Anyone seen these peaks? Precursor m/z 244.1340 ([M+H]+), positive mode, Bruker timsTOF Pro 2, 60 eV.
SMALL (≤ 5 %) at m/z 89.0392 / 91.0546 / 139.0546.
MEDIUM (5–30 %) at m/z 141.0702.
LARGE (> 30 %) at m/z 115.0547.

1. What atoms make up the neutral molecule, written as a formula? C15H17NO2
2. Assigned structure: CCN(CC(=O)O)Cc1ccc2ccccc2c1
